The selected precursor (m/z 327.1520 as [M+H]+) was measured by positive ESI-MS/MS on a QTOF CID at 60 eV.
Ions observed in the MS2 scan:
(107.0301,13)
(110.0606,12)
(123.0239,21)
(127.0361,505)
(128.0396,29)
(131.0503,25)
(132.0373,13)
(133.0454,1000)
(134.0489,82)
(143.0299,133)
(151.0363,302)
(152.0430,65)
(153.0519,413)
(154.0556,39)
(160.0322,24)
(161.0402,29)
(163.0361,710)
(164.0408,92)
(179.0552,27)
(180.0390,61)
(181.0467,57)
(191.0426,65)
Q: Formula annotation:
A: C16H20F2N2O3
Q: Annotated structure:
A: C(=O)(C1CC1c1cccc(F)c1F)N(CCN(C)C)CC(=O)O
